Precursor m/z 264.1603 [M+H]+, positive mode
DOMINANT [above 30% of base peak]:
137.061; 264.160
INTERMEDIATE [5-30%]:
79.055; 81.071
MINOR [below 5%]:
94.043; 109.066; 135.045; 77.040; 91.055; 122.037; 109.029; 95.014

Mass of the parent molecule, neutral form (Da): 263.1521
Possible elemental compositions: C8H21N7OS (+0.7 ppm), C15H21NO3 (+3.3 ppm), C10H22ClN5O (+6.6 ppm), C8H18FN7O2 (+9.2 ppm), C12H25NO3S (-9.5 ppm); 9 CHNOPSFCl formulas within 10 ppm
Based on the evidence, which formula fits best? C15H21NO3
What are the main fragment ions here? 137.061 C8H9O2+, 135.045 C8H7O2+, 109.066 C7H9O+, 94.043 C6H6O+, 91.055 C7H7+, 81.071 C6H9+, 79.055 C6H7+, 77.040 C6H5+
In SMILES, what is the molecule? CC(C)c1occc1C(=O)N1CC(C2CCOC2)C1
Instrument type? Bruker timsTOF Pro 2
Which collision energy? 20/40/60 eV combined
CCS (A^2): 162.9
